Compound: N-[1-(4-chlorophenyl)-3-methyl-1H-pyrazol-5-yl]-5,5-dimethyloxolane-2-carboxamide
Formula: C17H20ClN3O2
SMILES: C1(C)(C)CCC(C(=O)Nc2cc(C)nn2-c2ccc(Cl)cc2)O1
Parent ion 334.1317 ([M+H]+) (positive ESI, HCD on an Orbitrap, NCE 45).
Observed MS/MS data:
tall (over 30%): [81.070 / 208.064]
medium (5 to 30%): [99.080 / 132.068 / 167.037 / 234.043 / 288.127]
short (up to 5%): [79.054 / 140.026 / 169.098]
